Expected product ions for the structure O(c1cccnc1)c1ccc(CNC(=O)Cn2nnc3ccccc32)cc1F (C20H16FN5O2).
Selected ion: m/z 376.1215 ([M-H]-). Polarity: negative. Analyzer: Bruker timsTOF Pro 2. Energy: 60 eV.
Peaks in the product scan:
DOMINANT, >30%: 118.041. INTERMEDIATE, 5-30%: 77.040	90.035	94.031	136.020. MINOR, <5%: 136.029	139.021	164.013.
Ion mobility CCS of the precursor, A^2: 194.7
